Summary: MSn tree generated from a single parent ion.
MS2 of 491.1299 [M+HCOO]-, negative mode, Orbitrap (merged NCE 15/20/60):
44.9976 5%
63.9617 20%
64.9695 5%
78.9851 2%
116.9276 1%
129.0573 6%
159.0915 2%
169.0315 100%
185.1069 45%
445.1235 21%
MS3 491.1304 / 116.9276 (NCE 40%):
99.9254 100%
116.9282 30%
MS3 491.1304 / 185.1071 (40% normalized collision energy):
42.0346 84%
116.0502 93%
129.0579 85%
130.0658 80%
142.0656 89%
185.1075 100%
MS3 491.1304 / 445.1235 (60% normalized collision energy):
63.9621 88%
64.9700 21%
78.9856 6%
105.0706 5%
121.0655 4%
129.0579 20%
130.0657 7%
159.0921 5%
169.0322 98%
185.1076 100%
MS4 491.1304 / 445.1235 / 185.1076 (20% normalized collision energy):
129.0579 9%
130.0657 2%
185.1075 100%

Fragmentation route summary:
C23H27N2O6S2-, minus C11H14O6S2 gives C12H13N2-
C23H27N2O6S2-, minus CH2O2 gives C22H25N2O4S2-, minus C10H12O4S2 gives C12H13N2-
formula	C22H26N2O4S2
smiles	CCc1ccc(S(=O)(=O)C2CS(=O)(=O)CC2NCCc2c[nH]c3ccccc23)cc1
